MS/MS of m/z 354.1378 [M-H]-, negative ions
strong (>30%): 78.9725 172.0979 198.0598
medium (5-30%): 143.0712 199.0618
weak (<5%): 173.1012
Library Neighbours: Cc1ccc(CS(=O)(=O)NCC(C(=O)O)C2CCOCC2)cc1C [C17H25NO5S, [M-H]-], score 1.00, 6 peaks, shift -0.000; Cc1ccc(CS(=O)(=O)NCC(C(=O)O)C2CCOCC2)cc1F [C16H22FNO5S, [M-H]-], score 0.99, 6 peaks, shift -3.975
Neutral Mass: 355.1453
Candidate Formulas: C17H25NO5S (-0.8 ppm), C18H26FNOS2 (+3.1 ppm), C13H16F3N9 (-8.4 ppm), C20H21NO5 (+8.7 ppm), C16H26N3O2PS (-9.2 ppm); 58 CHNOPSFCl formulas within 10 ppm
Formula: C17H25NO5S
Fragments: 198.0598 C9H12NO2S-; 172.0979 C8H14NO3-; 143.0712 C7H11O3-; 78.9725 HNO2S-
Smiles: CCc1ccc(CS(=O)(=O)NCC(C(=O)O)C2CCOCC2)cc1
Instrument: Bruker timsTOF Pro 2
Collision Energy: 40 eV
Ccs: 184.8
